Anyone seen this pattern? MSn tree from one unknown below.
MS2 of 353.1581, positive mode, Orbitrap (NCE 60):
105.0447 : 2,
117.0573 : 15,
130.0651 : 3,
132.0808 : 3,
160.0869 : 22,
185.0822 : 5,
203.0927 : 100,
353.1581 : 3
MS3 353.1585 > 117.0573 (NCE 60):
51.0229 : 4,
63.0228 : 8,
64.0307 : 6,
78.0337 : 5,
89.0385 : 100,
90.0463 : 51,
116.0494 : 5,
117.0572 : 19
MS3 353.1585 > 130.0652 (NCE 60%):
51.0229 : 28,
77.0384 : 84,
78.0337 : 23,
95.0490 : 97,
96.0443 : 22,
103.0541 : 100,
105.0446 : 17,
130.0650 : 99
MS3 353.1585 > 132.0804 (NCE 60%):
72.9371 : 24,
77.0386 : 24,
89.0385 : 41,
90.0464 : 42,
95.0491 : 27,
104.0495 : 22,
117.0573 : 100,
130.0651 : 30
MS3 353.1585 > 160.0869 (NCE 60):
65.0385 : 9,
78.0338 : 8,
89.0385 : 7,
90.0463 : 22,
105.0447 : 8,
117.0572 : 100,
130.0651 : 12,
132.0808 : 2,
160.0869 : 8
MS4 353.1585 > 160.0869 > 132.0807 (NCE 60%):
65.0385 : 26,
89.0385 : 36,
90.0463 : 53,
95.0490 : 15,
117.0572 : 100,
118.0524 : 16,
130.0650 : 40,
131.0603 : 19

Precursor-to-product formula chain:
C17H20F3N4O+ -(C8H10F3NO)-> C9H10N3+ -(N2)-> C9H10N+
In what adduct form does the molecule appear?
[M+H]+
Neutral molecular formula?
C17H19F3N4O
Write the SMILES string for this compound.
Cn1nc(-c2cccnc2)cc1C(=O)NC1(C(F)(F)F)CCCCC1
